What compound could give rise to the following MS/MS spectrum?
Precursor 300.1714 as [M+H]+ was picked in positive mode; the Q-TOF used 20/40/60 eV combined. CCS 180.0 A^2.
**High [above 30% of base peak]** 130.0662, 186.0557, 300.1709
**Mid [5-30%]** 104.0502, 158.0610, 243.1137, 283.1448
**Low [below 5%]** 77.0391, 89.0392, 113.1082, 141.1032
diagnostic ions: 77.0391 = phenyl
formula: C17H21N3O2
rdbe: 9
name: 3,5-dimethyl-1-(4-methyl-2-phenyl-1,3-oxazole-5-carbonyl)piperazine
smiles: n1c(-c2ccccc2)oc(C(=O)N2CC(C)NC(C)C2)c1C
